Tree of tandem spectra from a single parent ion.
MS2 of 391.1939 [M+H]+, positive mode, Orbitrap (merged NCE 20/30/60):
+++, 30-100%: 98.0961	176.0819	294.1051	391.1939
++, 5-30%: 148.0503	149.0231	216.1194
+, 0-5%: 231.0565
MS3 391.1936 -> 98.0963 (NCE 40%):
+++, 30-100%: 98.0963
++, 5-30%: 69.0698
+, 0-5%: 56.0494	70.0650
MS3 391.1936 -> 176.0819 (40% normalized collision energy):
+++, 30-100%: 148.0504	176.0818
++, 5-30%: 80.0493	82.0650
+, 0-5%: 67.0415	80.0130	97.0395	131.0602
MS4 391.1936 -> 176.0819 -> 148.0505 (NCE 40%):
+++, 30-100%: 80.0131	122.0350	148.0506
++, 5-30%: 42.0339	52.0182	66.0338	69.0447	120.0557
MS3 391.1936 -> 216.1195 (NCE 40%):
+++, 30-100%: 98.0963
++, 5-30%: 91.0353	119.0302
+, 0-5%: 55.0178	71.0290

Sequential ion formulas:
C20H25F2N4O2+ -(C14H13F2N3O2)-> C6H12N+
C20H25F2N4O2+ -(C11H15F2NO)-> C9H10N3O+ -(C2H4)-> C7H6N3O+
C20H25F2N4O2+ -(C9H9N3O)-> C11H16F2NO+
formula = C20H24F2N4O2
smiles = c1cc(OCC2CCN(C(=O)C3CC(F)(F)C3)CC2)nn2cc(C3CC3)nc12
